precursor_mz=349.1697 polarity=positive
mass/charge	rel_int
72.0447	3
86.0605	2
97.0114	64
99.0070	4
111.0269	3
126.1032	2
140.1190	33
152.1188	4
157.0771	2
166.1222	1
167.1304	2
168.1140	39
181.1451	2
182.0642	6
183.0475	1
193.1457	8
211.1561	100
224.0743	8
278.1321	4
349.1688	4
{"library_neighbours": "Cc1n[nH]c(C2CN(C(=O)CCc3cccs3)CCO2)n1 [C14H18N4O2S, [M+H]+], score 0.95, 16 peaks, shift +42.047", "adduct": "[M+H]+", "neutral_mass": "348.1620", "formula": "C17H24N4O2S", "fragments": "211.1561 C10H19N4O+, 168.1140 C8H14N3O+, 97.0114 C5H5S+", "rdbe": "8", "smiles": "C(Cc1cccs1)C(=O)N1CCOC(c2nc(C(C)(C)C)n[nH]2)C1", "instrument": "Bruker timsTOF Pro 2", "collision_energy": "40 eV", "ccs": "176.0"}
